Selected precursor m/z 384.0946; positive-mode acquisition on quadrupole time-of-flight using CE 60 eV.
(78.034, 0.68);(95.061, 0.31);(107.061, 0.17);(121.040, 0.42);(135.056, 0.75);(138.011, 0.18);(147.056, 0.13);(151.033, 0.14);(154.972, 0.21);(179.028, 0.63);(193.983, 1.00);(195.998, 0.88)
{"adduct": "[M+H]+", "neutral_mass": "383.0859", "formula": "C20H18ClN3OS", "fragments": "195.998 C9H7ClNS+; 193.983 C9H5ClNS+; 147.056 C8H7N2O+; 135.056 C7H7N2O+; 121.040 C6H5N2O+; 107.061 C6H7N2+; 95.061 C5H7N2+; 78.034 C5H4N+", "groups": "amide, benzene ring, pyridine, thiazole, aryl chloride", "smiles": "O=C(c1cnc(-c2ccccc2Cl)s1)N(c1ccccn1)C1CCCC1"}
